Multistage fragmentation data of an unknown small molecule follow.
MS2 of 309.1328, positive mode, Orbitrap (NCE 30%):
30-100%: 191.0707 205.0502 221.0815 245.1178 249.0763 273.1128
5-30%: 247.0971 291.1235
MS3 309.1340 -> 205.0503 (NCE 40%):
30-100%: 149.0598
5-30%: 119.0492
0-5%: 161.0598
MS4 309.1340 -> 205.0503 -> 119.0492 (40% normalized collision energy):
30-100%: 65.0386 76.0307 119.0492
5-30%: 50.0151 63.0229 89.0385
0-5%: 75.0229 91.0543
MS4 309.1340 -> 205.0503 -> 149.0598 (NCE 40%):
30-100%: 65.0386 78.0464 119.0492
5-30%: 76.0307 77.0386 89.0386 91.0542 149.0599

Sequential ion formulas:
C16H21O6+ -(C5H12O2)-> C11H9O4+ -(C2O2)-> C9H9O2+
1. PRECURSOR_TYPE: [M+H]+
2. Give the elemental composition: C16H20O6
3. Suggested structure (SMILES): COc1cc(OC)c2c(=O)oc(CC(O)CC(C)O)cc2c1
